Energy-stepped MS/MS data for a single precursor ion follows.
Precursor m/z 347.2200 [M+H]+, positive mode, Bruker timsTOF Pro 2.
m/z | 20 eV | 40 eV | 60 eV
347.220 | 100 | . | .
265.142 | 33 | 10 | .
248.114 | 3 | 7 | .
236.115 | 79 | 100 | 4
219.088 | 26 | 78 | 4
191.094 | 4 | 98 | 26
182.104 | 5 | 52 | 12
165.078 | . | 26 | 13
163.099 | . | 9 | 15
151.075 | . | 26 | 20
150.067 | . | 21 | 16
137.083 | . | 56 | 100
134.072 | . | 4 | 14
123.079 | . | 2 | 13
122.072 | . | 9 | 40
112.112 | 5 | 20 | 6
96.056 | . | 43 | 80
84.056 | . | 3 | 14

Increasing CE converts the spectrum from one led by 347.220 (C17H27N6O2+) to one led by 137.083 (C6H9N4+).
1. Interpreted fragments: 265.142 C11H17N6O2+, 236.115 C10H14N5O2+, 219.088 C10H11N4O2+, 191.094 C9H11N4O+, 182.104 C7H12N5O+, 165.078 C7H9N4O+, 163.099 C8H11N4+, 150.067 C7H8N3O+
2. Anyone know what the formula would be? C17H26N6O2
3. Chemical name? 7-(1-cyclohexylazetidine-3-carbonyl)-3-methyl-5H,6H,7H,8H-[1,2,4]triazolo[4,3-a]pyrazine-6-carboxamide
4. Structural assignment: Cc1nnc2n1CC(C(N)=O)N(C(=O)C1CN(C3CCCCC3)C1)C2
